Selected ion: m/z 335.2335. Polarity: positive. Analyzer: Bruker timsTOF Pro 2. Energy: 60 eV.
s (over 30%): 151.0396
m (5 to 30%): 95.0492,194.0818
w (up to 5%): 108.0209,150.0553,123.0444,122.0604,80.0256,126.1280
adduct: [M+H]+
formula: C19H30N2O3
smiles: COc1ccc(C(=O)NCCN2CCCCC2C)c(OC(C)C)c1
